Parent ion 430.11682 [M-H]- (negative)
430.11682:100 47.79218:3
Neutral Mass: 431.1239
Candidate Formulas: C15H14F5N9O (-0.1 ppm), C17H20F3N5O3S (+0.5 ppm), C20H22N3O6P (-1.2 ppm), C15H25F3N3O4PS (-3.4 ppm), C15H27Cl2N3O7 (+3.5 ppm); 107 CHNOPSFCl formulas within 5 ppm
Formula: C17H20F3N5O3S
Instrument: Orbitrap ID-X
Collision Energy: NCE 20%
